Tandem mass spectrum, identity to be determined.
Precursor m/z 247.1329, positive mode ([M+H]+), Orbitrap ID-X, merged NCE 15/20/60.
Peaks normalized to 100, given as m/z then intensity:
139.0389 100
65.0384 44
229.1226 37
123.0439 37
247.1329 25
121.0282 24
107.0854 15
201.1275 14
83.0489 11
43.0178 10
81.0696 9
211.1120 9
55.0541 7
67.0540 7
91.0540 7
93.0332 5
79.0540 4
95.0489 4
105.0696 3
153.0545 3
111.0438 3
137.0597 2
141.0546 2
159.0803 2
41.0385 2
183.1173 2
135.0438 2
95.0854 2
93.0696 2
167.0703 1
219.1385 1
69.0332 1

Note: [M+H]+ assumed; M = 247.1329 - 1.0073 = 246.1256 Da.
Note: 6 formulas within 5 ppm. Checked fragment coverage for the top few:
C15H18O3 +0.1 ppm, 98%
C13H20F2S +1.0 ppm, 56%
C8H18N6OS -2.7 ppm, 48%
With C15H18O3, the peak at m/z 229.1226 becomes C15H17O2+; with C13H20F2S it stays unassigned.
Given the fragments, C15H18O3 is the most plausible formula (+0.1 ppm; RDBE 7).
Interpreting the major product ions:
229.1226 C15H17O2+, loss of water (H2O)
211.1120 C15H15O+, loss of two waters (H4O2)
201.1275 C14H17O+, loss of CH2O2
Matched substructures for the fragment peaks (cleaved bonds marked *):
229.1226 *C1C(=O)c2c(C)coc2CC(C)=CCCC1(*)C
Result: Zederone | C15H18O3 | CC1=CCCC2(C)OC2C(=O)c2c(C)coc2C1
Natural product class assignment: Terpenoids / Sesquiterpenoids
